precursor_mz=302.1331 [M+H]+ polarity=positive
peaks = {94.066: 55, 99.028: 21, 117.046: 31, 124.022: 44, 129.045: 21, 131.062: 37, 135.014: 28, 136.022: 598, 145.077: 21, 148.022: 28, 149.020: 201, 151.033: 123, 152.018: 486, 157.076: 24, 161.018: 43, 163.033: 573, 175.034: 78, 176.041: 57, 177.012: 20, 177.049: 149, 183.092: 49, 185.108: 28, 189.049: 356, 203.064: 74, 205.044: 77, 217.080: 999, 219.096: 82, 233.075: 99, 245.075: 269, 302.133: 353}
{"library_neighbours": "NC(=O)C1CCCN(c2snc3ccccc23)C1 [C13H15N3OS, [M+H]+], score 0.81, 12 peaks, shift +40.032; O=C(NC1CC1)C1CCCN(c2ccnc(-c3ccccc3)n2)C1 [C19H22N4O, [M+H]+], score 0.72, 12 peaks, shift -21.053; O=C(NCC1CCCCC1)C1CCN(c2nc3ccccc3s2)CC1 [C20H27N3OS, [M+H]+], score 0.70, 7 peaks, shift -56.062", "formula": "C16H19N3OS", "fragments": "217.080 C12H13N2S+, 163.033 C8H7N2S+, 136.022 C7H6NS+", "smiles": "C1C(C(=O)NC2CC2)CCCN1c1snc2ccccc12", "name": "1-(2,1-benzothiazol-3-yl)-N-cyclopropylpiperidine-3-carboxamide", "instrument": "Bruker timsTOF Pro 2", "collision_energy": "40 eV", "ccs": "168.9"}
